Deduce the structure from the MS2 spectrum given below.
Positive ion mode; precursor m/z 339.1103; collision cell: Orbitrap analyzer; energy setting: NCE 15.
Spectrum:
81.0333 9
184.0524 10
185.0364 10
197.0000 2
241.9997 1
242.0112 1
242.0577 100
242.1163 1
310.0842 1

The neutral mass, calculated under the [M+H]+ assumption, is 339.1103 - 1.0073 = 338.1030 Da.
Of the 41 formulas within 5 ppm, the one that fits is C16H19ClN2O4 (-0.9 ppm, RDBE 8).
Can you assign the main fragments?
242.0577 C11H13ClNO3+, loss of C5H7NO
185.0364 C9H10ClO2+, loss of C7H10N2O2
184.0524 C9H11ClNO+, loss of C7H9NO3
81.0333 C5H5O+, loss of C11H15ClN2O3
Putative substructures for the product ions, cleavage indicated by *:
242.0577 *Cc1cc(Cl)c(OCC(N)=O)c(OCC)c1
184.0524 *NCc1cc(Cl)c(*)c(OCC)c1
81.0333 *Cc1ccco1
Result: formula C16H19ClN2O4, SMILES CCOc1cc(CNCc2ccco2)cc(Cl)c1OCC(N)=O
